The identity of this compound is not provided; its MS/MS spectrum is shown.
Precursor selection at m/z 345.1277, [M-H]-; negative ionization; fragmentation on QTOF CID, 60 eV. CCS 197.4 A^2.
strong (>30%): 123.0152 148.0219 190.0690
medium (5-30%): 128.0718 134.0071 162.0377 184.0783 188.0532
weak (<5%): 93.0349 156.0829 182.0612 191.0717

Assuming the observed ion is [M-H]-, M is 345.1277 + 1.0073 = 346.1350 Da.
Q: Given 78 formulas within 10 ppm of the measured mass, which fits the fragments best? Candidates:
C18H22N2O3S -0.4 ppm, 100%
C11H22N8OS2 -2.4 ppm, 99%
C15H20F2N2O5 +2.7 ppm, 99%
C11H19FN8O2S +4.1 ppm, 100%
Result: C18H22N2O3S (-0.4 ppm, RDBE 9). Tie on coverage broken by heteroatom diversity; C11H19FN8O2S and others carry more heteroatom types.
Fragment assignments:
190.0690 C11H12NS-, loss of C7H9NO3
188.0532 C11H10NS-, loss of C7H11NO3
148.0219 C8H6NS-, loss of C10H15NO3
134.0071 C7H4NS-, loss of C11H17NO3
128.0718 C6H10NO2-, loss of C12H11NOS
Bond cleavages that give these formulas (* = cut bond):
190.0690 *CCCCc1nc2ccccc2s1
188.0532 *CCCCc1nc2ccccc2s1
148.0219 *Cc1nc2ccccc2s1
134.0071 *c1nc2ccccc2s1
So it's CC1(C(=O)O)CCN(C(=O)CCCCc2nc3ccccc3s2)C1, which fits C18H22N2O3S.
